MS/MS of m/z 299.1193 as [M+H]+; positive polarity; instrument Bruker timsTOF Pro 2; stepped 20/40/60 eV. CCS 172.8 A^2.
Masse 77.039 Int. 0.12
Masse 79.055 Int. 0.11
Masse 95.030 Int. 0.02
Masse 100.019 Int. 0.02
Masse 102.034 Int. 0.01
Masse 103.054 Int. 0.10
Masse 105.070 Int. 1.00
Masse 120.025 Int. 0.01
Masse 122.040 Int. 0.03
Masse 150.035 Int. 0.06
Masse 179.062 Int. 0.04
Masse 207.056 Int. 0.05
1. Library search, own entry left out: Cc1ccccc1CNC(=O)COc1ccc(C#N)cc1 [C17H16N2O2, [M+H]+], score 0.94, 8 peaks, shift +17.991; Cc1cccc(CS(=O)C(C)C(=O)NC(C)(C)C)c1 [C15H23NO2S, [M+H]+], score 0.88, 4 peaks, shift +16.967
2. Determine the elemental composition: C17H15FN2O2
3. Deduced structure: Cc1ccccc1CNC(=O)COc1ccc(C#N)cc1F
